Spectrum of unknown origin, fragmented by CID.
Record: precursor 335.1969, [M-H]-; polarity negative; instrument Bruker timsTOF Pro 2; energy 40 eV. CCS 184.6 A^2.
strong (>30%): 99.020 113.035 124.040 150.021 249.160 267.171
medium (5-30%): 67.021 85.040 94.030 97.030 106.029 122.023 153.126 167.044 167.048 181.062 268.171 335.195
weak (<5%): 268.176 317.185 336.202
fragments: 267.171 C14H23N2O3-, 113.035 C4H5N2O2-, 99.020 C3H3N2O2-
formula: C18H28N2O4
smiles: CC(C)(C)C1CCC(O)(CNC(=O)CNC(=O)c2ccoc2)CC1
